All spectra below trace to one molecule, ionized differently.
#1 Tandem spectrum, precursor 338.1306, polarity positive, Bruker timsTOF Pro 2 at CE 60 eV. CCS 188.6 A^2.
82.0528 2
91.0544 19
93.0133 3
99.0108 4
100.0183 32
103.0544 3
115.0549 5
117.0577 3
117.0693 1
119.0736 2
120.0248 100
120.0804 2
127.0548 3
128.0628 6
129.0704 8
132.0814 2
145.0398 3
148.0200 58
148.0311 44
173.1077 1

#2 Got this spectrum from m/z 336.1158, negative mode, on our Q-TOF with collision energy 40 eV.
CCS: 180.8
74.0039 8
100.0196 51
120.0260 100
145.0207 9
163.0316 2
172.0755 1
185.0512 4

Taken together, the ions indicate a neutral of 337.1233 from 338.1306 as [M+H]+, 337.1231 from 336.1158 as [M-H]-.
Formula: C19H16FN3O2
Fragments: from the [M-H]- precursor, 185.0512 C11H6FN2-, 145.0207 C8H2FN2-, 120.0260 C7H3FN-, 100.0196 C7H2N-
Smiles: c1cc(C(=O)NC2CCC(=O)NC2c2ccccc2)cc(C#N)c1F
